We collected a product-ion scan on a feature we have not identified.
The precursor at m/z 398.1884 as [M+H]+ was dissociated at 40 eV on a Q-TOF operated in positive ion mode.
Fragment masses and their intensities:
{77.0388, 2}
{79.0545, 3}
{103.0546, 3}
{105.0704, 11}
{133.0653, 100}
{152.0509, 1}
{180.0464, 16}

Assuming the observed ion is [M+H]+, M is 398.1884 - 1.0073 = 397.1811 Da.
Elemental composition C22H24FN3O3 (+2.4 ppm, RDBE 12), picked from 85 formulas within 10 ppm.
Peak-by-peak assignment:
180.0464 C9H7FNO2+, loss of C13H18N2O
133.0653 C9H9O+, loss of C13H16FN3O2
105.0704 C8H9+, loss of C14H16FN3O3
Pieces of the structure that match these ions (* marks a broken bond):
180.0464 *C(=O)c1cc(NC(C)=O)ccc1F
133.0653 *C(=O)c1ccc(CC)cc1
105.0704 *c1ccc(CC)cc1
Record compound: N-{3-[4-(4-ethylbenzoyl)piperazine-1-carbonyl]-4-fluorophenyl}acetamide [C22H24FN3O3] CCc1ccc(C(=O)N2CCN(C(=O)c3cc(NC(C)=O)ccc3F)CC2)cc1
